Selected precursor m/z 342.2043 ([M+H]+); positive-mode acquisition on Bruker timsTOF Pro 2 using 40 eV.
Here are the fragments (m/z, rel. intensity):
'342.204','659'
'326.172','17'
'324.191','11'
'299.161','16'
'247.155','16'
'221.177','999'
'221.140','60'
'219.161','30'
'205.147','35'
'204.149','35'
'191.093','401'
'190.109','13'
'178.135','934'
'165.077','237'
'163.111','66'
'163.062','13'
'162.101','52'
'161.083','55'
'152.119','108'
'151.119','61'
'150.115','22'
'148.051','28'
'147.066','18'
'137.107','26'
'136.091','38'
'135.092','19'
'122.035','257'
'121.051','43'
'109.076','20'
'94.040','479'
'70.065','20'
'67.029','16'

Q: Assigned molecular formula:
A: C17H23N7O
Q: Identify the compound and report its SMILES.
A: Cc1cc(N2CCN(C(=O)c3nccnc3N)CC2)nc(C(C)C)n1
